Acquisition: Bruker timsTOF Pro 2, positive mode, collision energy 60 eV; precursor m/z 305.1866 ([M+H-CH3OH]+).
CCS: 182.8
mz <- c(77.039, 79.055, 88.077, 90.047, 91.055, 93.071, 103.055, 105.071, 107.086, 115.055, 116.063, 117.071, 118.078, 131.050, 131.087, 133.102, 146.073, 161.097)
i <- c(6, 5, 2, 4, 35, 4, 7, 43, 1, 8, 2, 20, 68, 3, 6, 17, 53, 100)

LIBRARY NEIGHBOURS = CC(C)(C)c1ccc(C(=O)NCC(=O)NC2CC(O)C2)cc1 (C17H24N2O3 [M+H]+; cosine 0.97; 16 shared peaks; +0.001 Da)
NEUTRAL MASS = 336.2049
FORMULA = C18H28N2O4
FRAGMENTS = 161.097 C11H13O+; 146.073 C10H10O+; 118.078 C9H10+
DIAGNOSTIC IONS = 77.039 = phenyl
GROUPS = amide, methoxy, benzene ring
SMILES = COC(OC)C(C)NC(=O)CNC(=O)c1ccc(C(C)(C)C)cc1
